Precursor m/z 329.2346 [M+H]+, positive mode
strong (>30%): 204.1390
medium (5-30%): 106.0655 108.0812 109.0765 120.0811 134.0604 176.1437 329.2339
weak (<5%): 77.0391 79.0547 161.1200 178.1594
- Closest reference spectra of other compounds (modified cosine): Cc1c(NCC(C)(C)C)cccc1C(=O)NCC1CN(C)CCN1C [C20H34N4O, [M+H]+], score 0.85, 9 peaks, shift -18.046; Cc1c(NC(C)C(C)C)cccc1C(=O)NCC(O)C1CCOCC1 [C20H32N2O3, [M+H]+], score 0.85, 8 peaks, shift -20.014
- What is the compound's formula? C19H28N4O
- Predicted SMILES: Cc1c(NCC(C)(C)C)cccc1C(=O)NCCc1cnn(C)c1
- Instrument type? Bruker timsTOF Pro 2
- Energy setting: 20/40/60 eV combined
- Collision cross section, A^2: 193.0
